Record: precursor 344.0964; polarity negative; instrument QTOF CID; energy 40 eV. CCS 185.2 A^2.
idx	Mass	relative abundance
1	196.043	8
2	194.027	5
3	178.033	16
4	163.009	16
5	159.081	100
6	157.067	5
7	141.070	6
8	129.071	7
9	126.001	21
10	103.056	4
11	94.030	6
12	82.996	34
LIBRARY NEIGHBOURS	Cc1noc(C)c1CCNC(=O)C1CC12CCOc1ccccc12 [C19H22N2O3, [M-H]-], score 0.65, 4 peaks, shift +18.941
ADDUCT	[M-H]-
NEUTRAL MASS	345.1035
FORMULA	C18H19NO4S
SMILES	O=C(NCC1(CO)CCC1c1ccccc1)c1csc(C(=O)O)c1
